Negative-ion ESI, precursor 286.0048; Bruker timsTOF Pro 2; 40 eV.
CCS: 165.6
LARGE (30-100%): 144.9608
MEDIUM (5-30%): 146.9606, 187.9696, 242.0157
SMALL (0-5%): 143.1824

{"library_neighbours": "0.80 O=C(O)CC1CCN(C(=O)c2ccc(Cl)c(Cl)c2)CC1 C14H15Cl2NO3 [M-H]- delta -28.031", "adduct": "[M-H]-", "formula": "C12H11Cl2NO3", "precursor_ion": "C12H10Cl2NO3-", "fragments": "242.0157 C11H10Cl2NO-; 144.9608 C6H3Cl2-", "neutral_losses": "CO2 (carbon dioxide) to 242.0157", "smiles": "O=C(O)C1CCN(C(=O)c2ccc(Cl)c(Cl)c2)C1", "name": "1-(3,4-dichlorobenzoyl)pyrrolidine-3-carboxylic acid"}
